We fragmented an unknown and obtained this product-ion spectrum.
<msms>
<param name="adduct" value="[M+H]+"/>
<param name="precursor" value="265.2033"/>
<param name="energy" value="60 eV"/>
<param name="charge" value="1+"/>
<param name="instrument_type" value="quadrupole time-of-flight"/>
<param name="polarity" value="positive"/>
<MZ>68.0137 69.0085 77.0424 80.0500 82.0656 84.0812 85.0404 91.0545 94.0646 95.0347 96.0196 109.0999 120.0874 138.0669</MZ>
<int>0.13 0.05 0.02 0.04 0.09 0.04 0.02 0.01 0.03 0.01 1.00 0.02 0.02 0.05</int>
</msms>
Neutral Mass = 264.1950
Precursor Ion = C14H25N4O+
Fragments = 138.0669 C6H8N3O+; 96.0196 C3H2N3O+; 84.0812 C5H10N+; 82.0656 C5H8N+; 80.0500 C5H6N+; 68.0137 C3H2NO+
Formula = C14H24N4O
Rdbe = 5
Groups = amide
Name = N-(3,3-dimethylcyclohexyl)-1-(propan-2-yl)-1H-1,2,3-triazole-4-carboxamide
Smiles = CC(C)n1cc(C(=O)NC2CCCC(C)(C)C2)nn1
